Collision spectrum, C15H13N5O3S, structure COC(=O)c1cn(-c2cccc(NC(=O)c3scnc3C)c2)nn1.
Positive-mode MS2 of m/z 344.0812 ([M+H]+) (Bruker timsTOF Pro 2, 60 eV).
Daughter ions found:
intense (over 30%): [70.996 98.007 [C4H4NS+] 126.001 [C5H4NOS+]]
moderate (5 to 30%): [100.022 [C4H6NS+] 102.035 [C7H4N+] 129.045 [C8H5N2+] 157.040 [C9H5N2O+]]
faint (up to 5%): [73.011 104.050 [C7H6N+] 130.029 131.060 176.018]
CCS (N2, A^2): 186.5
